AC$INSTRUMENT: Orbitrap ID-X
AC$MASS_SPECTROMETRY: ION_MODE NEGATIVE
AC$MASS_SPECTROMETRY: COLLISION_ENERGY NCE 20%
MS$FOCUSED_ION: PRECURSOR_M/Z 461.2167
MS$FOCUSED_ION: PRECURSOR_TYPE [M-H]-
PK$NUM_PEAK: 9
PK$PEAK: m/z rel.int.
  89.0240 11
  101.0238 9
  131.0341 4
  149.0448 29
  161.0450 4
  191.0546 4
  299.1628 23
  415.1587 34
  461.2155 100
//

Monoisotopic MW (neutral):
462.2254
So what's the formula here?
C25H34O8
Note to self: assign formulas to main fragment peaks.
299.1628 C19H23O3-, 149.0448 C5H9O5-, 89.0240 C3H5O3-
Which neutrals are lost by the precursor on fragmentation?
C6H10O5 (an anhydrohexose) to 299.1628
How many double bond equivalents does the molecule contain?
9
State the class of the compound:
Diarylheptanoids / Linear diarylheptanoids
What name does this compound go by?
(2r,3r,4s,5s,6r)-2-[1,7-bis(4-hydroxyphenyl)heptan-3-yloxy]-6-(hydroxymethyl)oxane-3,4,5-triol
Suggested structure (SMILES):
OCC1OC(OC(CCCCc2ccc(O)cc2)CCc2ccc(O)cc2)C(O)C(O)C1O
Family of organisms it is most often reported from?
Betulaceae
